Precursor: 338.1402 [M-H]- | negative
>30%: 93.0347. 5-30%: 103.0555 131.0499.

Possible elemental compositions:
C20H21NO4 (+1.2 ppm), C14H26ClNO6 (+7.7 ppm), C15H19F2N5O2 (-9.4 ppm); 47 CHNOPSFCl formulas within 10 ppm
Formula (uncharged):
C20H21NO4
Substructures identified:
carboxylic acid; amide; benzene ring; pyrrolidine
Annotated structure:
O=C(O)c1ccccc1CCC(=O)N1CCC(Oc2ccccc2)C1
Instrument:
Bruker timsTOF Pro 2
Collision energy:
40 eV
CCS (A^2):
181.1
